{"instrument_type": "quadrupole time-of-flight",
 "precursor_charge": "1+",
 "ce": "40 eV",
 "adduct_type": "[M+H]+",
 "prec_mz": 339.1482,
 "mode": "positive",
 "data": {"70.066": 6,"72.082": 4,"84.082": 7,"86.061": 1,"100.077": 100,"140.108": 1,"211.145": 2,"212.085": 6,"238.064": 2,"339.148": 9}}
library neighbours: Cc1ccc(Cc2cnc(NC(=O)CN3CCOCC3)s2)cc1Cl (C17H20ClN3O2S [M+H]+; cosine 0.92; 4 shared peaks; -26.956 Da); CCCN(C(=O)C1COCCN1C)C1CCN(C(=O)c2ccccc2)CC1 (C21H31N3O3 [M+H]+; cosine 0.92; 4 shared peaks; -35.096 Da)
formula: C17H23ClN2O3
fragments: 212.085 C11H15ClNO+; 100.077 C5H10NO+; 84.082 C5H10N+; 72.082 C4H10N+; 70.066 C4H8N+
smiles: CN1CCOC(C(=O)N2CCC(Oc3ccccc3Cl)CC2)C1
